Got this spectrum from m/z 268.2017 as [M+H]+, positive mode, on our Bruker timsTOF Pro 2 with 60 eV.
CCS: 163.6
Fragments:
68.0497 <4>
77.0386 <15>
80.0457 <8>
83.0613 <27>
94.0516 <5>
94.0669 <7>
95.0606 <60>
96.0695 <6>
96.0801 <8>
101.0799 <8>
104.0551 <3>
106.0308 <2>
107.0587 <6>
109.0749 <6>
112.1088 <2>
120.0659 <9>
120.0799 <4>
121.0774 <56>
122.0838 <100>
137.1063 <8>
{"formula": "C14H25N3O2", "smiles": "COCC1CN(Cc2c[nH]nc2C(C)(C)C)CCO1"}
